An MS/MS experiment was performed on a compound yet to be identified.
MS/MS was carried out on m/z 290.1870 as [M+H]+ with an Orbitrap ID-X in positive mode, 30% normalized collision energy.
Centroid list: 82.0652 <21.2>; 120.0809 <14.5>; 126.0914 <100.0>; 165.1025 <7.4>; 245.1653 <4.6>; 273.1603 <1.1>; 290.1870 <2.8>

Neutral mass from [M+H]+: 290.1870 - 1.0073 = 289.1797 Da.
Mass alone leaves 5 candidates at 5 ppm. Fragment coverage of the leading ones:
C13H24FN3O3 -1.5 ppm, 81%
C16H23N3O2 +2.4 ppm, 100%
C14H28NO3P -3.3 ppm, 81%
Fragment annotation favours C16H23N3O2, with a +2.4 ppm error and RDBE of 7.
Here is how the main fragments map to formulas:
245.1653 C15H21N2O+, loss of formamide (or NH3 + CO) (CH3NO)
165.1025 C9H13N2O+, loss of C7H11NO
126.0914 C7H12NO+, loss of C9H12N2O
120.0809 C8H10N+, loss of C8H14N2O2; phenylalanine immonium
82.0652 C5H8N+, loss of C11H16N2O2
Fragments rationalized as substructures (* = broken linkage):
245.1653 *C(Cc1ccccc1)NC(=O)CCC1CCNC1
165.1025 *NC(Cc1ccccc1)C(N)=O
126.0914 *C(=O)CCC1CCNC1
120.0809 *NC(*)Cc1ccccc1
Conclusion: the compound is NC(=O)C(Cc1ccccc1)NC(=O)CCC1CCNC1, formula C16H23N3O2.
